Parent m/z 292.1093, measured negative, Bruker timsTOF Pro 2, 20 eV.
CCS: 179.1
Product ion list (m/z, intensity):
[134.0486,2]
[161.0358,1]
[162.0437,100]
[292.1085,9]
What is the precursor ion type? [M-H]-
Formula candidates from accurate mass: C8H17FN7O2P (+0.1 ppm), C17H15N3O2 (+0.5 ppm), C9H16F5N3O2 (+1.1 ppm), C11H20ClF4NO (-1.3 ppm); 28 CHNOPSFCl formulas within 10 ppm
Give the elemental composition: C17H15N3O2
Give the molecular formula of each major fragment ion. 162.0437 C8H6N2O2-
Elucidated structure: CC(Nc1ccc2c(c1)OCC(=O)N2)c1cccc(C#N)c1
